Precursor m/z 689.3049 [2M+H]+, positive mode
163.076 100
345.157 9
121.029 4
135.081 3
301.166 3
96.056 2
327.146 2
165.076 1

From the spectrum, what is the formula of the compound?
C17H20N4O4
Major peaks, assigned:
163.076 C10H11O2+, 121.029 C7H5O2+
Structure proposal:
n1nc2n(c1C)CC(C(=O)O)N(C(=O)c1cccc(OCCC)c1)C2
Compound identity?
3-methyl-7-(3-propoxybenzoyl)-5H,6H,7H,8H-[1,2,4]triazolo[4,3-a]pyrazine-6-carboxylic acid
Instrument:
Bruker timsTOF Pro 2
CE:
60 eV
Collision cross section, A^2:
257.5
